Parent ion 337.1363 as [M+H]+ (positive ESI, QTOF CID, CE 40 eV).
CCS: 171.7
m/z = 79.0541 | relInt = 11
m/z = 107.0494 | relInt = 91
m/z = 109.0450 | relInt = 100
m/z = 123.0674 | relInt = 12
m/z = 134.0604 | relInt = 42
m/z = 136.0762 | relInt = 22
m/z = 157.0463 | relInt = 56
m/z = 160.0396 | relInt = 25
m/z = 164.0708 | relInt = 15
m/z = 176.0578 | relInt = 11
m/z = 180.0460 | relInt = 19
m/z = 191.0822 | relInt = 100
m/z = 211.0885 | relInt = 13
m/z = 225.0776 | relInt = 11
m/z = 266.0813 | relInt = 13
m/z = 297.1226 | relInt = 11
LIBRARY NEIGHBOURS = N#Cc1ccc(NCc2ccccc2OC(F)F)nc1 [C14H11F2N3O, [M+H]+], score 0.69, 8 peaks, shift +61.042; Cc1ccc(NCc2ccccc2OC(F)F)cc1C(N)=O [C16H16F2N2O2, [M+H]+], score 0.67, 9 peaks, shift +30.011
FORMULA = C17H18F2N2O3
SMILES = CNC(=O)c1ccc(OC)c(NCc2ccccc2OC(F)F)c1
